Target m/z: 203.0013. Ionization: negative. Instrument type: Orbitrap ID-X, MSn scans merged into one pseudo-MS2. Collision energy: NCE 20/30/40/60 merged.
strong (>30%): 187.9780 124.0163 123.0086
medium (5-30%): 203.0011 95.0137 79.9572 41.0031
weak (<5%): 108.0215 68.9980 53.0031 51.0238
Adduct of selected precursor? [M-H]-
Which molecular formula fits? C7H8O5S
Exercise: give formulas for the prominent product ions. 187.9780 C6H4O5S-; 79.9572 O3S-
Likely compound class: Benzenoids > Phenols > Methoxyphenols
SMILES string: COc1cc(S(=O)(=O)O)ccc1O
Compound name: 4-hydroxy-3-methoxybenzenesulfonic acid
